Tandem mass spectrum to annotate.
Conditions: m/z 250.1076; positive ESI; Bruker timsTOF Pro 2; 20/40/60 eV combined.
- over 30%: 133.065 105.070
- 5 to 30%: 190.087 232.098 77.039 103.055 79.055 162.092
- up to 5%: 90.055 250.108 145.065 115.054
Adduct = [M+H]+
Neutral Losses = H2O (water) to 232.098, C2H4O2 (acetic acid) to 190.087
Formula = C13H15NO4
Smiles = O=C(O)CCNC(=O)C1CCOc2ccccc21
